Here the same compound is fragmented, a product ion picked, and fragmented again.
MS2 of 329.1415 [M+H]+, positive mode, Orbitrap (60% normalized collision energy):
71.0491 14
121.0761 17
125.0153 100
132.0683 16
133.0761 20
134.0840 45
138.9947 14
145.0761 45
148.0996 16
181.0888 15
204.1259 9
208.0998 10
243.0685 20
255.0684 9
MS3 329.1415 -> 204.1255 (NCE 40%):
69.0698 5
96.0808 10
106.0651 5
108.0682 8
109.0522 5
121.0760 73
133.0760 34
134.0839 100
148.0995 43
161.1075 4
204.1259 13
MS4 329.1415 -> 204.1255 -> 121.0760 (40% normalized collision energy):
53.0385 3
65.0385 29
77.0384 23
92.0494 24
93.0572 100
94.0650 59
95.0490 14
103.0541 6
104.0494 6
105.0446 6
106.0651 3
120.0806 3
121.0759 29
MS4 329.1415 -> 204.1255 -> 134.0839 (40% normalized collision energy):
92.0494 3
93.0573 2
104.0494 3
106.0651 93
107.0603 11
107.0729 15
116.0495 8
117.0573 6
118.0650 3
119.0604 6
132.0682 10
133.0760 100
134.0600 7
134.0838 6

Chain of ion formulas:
C19H22ClN2O+ -(C7H6Cl)-> C12H16N2O+ -(C5H7O)-> C7H9N2+
C19H22ClN2O+ -(C7H6Cl)-> C12H16N2O+ -(C4H6O)-> C8H10N2+
{"formula": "C19H21ClN2O", "smiles": "c1(N)cc(C(=O)c2ccc(Cl)cc2)cc(N2CCC(C)CC2)c1"}
